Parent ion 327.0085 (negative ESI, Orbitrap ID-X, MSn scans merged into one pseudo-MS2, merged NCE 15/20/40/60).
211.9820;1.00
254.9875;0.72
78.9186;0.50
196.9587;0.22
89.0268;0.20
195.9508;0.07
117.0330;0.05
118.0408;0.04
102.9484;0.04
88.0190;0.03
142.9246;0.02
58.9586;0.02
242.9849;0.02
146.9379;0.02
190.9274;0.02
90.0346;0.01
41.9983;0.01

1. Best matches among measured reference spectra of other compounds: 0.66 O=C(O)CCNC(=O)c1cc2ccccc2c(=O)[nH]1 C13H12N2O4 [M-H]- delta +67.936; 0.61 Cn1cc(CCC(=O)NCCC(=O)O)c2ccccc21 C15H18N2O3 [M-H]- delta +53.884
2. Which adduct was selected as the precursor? [M-H]-
3. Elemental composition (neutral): C11H13BrN4O3
4. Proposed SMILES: C(CC(=O)O)n1ncn2nc(C(C)C)c(Br)c2c1=O
5. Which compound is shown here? 3-[3-bromo-4-oxo-2-(propan-2-yl)pyrazolo[1,5-d][1,2,4]triazin-5(4H)-yl]propanoic acid
